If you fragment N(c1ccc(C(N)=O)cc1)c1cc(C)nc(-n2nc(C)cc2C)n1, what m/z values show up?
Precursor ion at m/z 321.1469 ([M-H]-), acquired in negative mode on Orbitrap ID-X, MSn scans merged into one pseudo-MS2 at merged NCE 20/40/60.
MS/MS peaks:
64.0066	8
90.0098	10
95.0614	16	C5H7N2-
120.0567	72
277.1093	15	C16H13N4O-
278.1410	28	C16H16N5-
303.1362	28	C17H15N6-
321.1469	100	C17H17N6O-
